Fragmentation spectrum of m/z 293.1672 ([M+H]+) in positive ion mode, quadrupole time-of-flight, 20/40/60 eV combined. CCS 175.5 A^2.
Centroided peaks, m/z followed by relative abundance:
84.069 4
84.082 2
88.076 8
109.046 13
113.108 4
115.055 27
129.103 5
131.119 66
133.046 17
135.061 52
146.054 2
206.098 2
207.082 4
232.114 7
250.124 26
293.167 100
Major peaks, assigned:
250.124 C14H17FNO2+, 135.061 C9H8F+, 133.046 C9H6F+, 131.119 C6H15N2O+, 109.046 C7H6F+
Based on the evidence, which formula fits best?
C16H21FN2O2
Q: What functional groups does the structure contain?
amide, alcohol, tertiary amine, benzene ring, piperazine, aryl fluoride
Output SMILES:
O=C(CC=Cc1ccc(F)cc1)N1CCN(CCO)CC1
